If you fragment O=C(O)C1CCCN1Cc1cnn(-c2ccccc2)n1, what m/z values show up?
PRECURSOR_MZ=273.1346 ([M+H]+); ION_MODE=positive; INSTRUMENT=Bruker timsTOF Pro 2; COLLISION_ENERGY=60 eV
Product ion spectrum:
mass=77.039, height=900 = C6H5+;
mass=91.042, height=135 = C6H5N+;
mass=102.047, height=76;
mass=103.055, height=1000;
mass=158.072, height=39 = C9H8N3+
Ion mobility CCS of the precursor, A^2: 164.3
